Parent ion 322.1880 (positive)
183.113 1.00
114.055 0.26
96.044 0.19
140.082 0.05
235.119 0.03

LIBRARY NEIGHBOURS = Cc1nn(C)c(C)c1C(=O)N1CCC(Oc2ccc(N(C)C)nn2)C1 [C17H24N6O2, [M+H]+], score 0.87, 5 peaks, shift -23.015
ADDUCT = [M+H]+
CANDIDATE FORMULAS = C15H23N5O3 (+2.0 ppm), C13H28N3O4P (-3.2 ppm), C15H31NO2S2 (+3.4 ppm), C10H24ClN9O (+4.6 ppm); 7 CHNOPSFCl formulas within 5 ppm
FORMULA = C15H23N5O3
SMILES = CN(C)c1ccc(OC2CCN(C(=O)N3CCOCC3)C2)nn1
INSTRUMENT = Orbitrap ID-X
COLLISION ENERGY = NCE 30%
